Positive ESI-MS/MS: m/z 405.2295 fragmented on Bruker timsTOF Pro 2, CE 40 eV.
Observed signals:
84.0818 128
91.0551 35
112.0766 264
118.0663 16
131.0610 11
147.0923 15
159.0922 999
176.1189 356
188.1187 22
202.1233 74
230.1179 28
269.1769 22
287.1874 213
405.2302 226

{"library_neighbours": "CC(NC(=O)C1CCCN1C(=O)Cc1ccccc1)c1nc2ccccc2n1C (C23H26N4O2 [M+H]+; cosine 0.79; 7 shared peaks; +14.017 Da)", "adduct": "[M+H]+", "candidate_formulas": "C24H28N4O2 (+2.5 ppm), C16H32N6O4S (+4.1 ppm), C16H35ClF2N4OS (+8.4 ppm); 79 CHNOPSFCl formulas within 10 ppm", "formula": "C24H28N4O2", "fragments": "176.1189 C10H14N3+, 159.0922 C10H11N2+, 112.0766 C6H10NO+", "smiles": "CCn1c(CNC(=O)C2CCCN(C(=O)Cc3ccccc3)C2)nc2ccccc21"}
